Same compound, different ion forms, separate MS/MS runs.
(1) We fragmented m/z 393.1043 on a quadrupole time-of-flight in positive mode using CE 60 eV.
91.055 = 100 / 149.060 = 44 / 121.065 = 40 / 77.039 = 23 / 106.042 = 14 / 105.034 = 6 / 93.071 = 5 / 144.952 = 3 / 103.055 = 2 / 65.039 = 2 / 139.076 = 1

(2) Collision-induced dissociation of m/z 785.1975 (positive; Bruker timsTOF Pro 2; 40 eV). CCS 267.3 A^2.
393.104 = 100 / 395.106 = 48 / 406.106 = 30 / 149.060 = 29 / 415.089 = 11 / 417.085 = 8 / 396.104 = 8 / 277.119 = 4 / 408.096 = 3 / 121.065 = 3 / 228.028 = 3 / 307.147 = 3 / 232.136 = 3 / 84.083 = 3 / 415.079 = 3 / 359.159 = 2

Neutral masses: 392.0970 from 393.1043 as [M+H]+, 392.0951 from 785.1975 as [2M+H]+.
Suggest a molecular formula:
C19H21ClN2O3S
Assign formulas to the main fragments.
from the [2M+H]+ precursor, 393.104 C19H22ClN2O3S+; 149.060 C9H9O2+; 121.065 C8H9O+
Give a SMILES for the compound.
O=C(NC1(C)CCN(C(=O)c2ccc(C)c(OC)c2)C1)c1cc(Cl)cs1
